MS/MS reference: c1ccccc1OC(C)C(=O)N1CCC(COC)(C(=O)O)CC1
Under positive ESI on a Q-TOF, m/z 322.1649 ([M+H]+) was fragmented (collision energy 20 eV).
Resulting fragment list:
96.0809:3 121.0652:33 126.0916:3 128.1072:8 140.0712:12 142.0860:3 156.1026:9 172.0974:21 174.1129:39 182.1181:5 200.1290:18 228.1236:7 229.1310:10 248.1645:2 276.1602:21 322.1659:100
